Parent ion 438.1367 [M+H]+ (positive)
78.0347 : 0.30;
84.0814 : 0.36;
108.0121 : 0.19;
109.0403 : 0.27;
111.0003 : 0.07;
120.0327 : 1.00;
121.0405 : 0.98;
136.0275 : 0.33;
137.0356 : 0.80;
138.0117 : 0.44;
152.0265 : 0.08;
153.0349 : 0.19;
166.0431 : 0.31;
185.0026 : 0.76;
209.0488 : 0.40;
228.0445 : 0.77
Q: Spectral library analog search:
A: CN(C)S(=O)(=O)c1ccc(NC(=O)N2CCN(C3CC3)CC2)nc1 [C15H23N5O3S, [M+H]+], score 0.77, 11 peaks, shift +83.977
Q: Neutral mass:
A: 437.1288
Q: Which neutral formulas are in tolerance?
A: C13H28NO13P (-0.9 ppm), C19H24ClN5O3S (+1.3 ppm), C15H28N5O4PS2 (-6.0 ppm), C13H22F2N9O2PS (-6.5 ppm), C13H23N7O8S (-7.9 ppm); 219 CHNOPSFCl formulas within 10 ppm
Q: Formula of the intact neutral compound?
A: C19H24ClN5O3S
Q: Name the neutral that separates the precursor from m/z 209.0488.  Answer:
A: C11H16ClNO2
Q: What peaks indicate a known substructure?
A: 84.0814 = tetrahydropyridinium (piperidine type)
Q: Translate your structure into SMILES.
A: c1cc(NC2CCN(C(=O)Nc3ccc(S(=O)(=O)N(C)C)cn3)CC2)ccc1Cl
Q: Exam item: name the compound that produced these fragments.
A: 4-[(4-chlorophenyl)amino]-N-[5-(dimethylsulfamoyl)pyridin-2-yl]piperidine-1-carboxamide
Q: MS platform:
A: Bruker timsTOF Pro 2
Q: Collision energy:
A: 60 eV
Q: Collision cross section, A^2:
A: 217.6
